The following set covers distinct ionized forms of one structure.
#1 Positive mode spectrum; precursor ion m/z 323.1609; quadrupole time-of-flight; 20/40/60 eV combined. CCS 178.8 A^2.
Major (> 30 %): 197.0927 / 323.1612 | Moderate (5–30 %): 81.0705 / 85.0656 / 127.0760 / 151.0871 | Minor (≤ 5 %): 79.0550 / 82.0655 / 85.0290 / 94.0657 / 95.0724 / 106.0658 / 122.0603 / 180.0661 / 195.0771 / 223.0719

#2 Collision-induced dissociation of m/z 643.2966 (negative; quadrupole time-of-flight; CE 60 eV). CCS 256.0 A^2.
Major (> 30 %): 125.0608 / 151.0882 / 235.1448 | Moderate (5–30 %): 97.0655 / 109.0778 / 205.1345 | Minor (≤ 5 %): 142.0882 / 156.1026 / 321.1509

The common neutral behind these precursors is 322.1536 from 323.1609 as [M+H]+; 322.1519 from 643.2966 as [2M-H]-.
Q: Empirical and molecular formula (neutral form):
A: C16H22N2O5
Q: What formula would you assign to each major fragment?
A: from the [M+H]+ precursor, 197.0927 C9H13N2O3+; 151.0871 C8H11N2O+; 127.0760 C7H11O2+; 85.0656 C5H9O+; 81.0705 C6H9+
Q: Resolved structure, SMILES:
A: O=C(O)c1cc(C2CCN(C(=O)CC3CCCCO3)CC2)no1
